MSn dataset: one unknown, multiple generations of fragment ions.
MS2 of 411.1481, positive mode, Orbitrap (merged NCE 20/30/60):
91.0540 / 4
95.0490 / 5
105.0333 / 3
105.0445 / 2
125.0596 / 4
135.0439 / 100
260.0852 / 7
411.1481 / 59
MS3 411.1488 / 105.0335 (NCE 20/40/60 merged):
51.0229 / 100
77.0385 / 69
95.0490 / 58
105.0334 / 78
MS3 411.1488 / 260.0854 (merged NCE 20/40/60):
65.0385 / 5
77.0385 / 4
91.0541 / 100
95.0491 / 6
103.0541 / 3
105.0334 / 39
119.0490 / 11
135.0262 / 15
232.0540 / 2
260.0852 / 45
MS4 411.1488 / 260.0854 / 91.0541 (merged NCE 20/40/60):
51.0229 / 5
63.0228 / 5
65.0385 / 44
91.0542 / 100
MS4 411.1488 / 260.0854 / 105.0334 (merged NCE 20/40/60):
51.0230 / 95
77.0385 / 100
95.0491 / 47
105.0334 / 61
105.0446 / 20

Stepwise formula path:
C21H23N4O3S+, minus C14H18N4O2S gives C7H5O+
C21H23N4O3S+, minus C8H9NO2 gives C13H14N3OS+, minus C6H7N3OS gives C7H7+
C21H23N4O3S+, minus C8H9NO2 gives C13H14N3OS+, minus C6H9N3S gives C7H5O+
Fragmented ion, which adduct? [M+H]+
Elemental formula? C21H22N4O3S
Candidate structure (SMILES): O=C(CSc1nnc(CNC(=O)c2ccc(OC)cc2)n1CC)c1ccccc1
